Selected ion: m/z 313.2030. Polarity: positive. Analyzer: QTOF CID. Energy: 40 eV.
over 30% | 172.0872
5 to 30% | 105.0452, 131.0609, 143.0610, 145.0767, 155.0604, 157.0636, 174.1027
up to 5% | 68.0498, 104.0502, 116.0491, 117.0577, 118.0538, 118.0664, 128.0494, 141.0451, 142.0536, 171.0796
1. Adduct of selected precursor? [M+H]+
2. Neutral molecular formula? C18H24N4O
3. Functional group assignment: tertiary amine; pyridine; pyrazole
4. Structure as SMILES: Cn1cc(CN2CCOCC3(CCC3)C2)c(-c2cccnc2)n1
5. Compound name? 9-{[1-methyl-3-(pyridin-3-yl)-1H-pyrazol-4-yl]methyl}-6-oxa-9-azaspiro[3.6]decane
